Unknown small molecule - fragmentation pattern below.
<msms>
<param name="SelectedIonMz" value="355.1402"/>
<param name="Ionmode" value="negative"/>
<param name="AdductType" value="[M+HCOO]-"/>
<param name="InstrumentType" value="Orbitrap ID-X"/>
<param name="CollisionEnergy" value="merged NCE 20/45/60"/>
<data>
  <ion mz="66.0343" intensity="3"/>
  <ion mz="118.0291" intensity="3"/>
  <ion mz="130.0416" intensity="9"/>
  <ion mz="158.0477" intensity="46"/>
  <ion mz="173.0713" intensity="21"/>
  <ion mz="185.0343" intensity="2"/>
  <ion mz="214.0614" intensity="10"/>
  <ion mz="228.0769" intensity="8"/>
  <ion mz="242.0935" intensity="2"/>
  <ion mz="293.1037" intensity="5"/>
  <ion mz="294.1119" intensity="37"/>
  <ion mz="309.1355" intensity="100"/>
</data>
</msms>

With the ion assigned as [M+HCOO]-, the free molecule has mass 355.1402 - 44.9982 = 310.1420.
5 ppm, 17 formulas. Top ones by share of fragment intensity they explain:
C9H19F5N4O2 -2.6 ppm, 65%
C17H18N4O2 -3.2 ppm, 100%
C8H20FN8O2P -3.5 ppm, 99%
C9H20ClFN8O -4.1 ppm, 88%
Result: C17H18N4O2 explains the most MS/MS signal at -3.2 ppm, RDBE 11.
Fragments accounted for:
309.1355 C17H17N4O2-, loss of formic acid from the adduct (CH2O2)
228.0769 C12H10N3O2-, loss of C6H9NO2
214.0614 C11H8N3O2-, loss of C7H11NO2
173.0713 C10H9N2O-, loss of C8H10N2O3
158.0477 C9H6N2O-, loss of C9H13N2O3
Q: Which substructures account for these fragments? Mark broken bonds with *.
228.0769 *CNC(=O)c1cn[nH]c1-c1ccc(OC)cc1
214.0614 *NC(=O)c1cn[nH]c1-c1ccc(OC)cc1
173.0713 *c1cn[nH]c1-c1ccc(OC)cc1
158.0477 *Oc1ccc(-c2[nH]ncc2*)cc1
Solution: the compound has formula C17H18N4O2 and SMILES O=C(NCCn1cccc1)c1cn[nH]c1-c1ccc(OC)cc1.
